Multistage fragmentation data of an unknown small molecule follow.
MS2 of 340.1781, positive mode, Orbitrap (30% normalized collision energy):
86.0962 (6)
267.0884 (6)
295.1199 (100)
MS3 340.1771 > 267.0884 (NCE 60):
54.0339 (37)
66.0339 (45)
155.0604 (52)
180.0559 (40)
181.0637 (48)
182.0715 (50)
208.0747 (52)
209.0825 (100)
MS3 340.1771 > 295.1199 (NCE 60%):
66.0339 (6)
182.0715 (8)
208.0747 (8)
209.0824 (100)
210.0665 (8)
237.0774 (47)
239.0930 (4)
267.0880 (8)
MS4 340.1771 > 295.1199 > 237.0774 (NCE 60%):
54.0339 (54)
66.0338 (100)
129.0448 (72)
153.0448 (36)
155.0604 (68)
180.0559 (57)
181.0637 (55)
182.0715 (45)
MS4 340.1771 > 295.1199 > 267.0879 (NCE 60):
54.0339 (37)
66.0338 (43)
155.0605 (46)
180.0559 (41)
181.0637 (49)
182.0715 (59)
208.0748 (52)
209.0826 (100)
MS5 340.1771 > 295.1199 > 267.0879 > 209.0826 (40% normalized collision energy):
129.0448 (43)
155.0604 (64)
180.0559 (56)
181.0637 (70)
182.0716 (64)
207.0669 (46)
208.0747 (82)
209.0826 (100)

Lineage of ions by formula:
C18H22N5O2+ -(C4H11N)-> C14H11N4O2+
C18H22N5O2+ -(C2H7N)-> C16H15N4O2+ -(C3H6O)-> C13H9N4O+
C18H22N5O2+ -(C2H7N)-> C16H15N4O2+ -(C2H4)-> C14H11N4O2+ -(C2H2O2)-> C12H9N4+
Adduct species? [M+H]+
Which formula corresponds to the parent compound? C18H21N5O2
What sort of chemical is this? Organoheterocyclic compounds > Pyrazolopyrimidines > Pyrazolo1,5-apyrimidines
Identified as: RET-IN-3
Structure, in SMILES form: O1COc2cc(-c3cnn4ccc(NCCCN(C)C)nc34)ccc21
